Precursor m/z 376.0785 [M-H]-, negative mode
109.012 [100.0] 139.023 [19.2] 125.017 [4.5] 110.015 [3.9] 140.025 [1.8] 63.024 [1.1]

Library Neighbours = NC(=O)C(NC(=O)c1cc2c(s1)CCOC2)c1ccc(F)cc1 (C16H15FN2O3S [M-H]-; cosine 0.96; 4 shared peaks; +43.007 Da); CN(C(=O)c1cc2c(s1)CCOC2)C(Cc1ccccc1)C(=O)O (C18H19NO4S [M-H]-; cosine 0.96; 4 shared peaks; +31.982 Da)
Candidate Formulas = C9H16Cl2F3N9 (0.0 ppm), C19H20ClNO3S (+1.4 ppm), C11H25Cl2N5OS2 (-5.3 ppm), C11H17FN7O3PS (+6.0 ppm), C12H25ClNO6PS (+7.7 ppm); 136 CHNOPSFCl formulas within 10 ppm
Formula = C19H20ClNO3S
Fragments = 139.023 C7H7OS-, 125.017 C7H6Cl-, 109.012 C6H5S-
Smiles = O=C(NC1(Cc2ccc(Cl)cc2)CCOC1)c1cc2c(s1)CCOC2
Instrument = Bruker timsTOF Pro 2
Collision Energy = 60 eV
Ccs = 192.6
